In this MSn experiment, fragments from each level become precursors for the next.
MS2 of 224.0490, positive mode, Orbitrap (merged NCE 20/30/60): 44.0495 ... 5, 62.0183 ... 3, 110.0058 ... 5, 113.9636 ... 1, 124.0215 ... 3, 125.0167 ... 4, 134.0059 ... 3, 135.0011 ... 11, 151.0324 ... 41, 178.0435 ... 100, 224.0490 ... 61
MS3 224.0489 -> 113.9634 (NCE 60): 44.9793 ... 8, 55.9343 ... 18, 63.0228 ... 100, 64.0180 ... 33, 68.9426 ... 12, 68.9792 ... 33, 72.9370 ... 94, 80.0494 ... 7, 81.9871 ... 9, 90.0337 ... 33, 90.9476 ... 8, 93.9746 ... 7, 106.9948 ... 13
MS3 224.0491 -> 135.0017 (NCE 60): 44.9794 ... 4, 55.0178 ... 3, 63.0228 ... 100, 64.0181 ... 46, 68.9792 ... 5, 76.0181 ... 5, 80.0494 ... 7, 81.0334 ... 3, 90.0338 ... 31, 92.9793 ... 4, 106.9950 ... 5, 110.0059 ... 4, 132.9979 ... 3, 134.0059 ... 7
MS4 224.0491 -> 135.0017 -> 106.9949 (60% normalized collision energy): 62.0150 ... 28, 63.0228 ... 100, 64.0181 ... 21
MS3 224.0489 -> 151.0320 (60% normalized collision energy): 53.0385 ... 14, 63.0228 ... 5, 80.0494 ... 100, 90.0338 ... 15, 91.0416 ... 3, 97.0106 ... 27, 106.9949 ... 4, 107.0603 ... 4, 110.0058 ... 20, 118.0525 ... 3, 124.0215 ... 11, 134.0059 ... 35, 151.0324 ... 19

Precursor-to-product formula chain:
C9H10N3O2S+ -(C3H7NO2)-> C6H3N2S+ -(N2)-> C6H3S+
{"adduct": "[M+H]+", "formula": "C9H9N3O2S", "smiles": "CC(Nc1ncnc2sccc12)C(=O)O"}
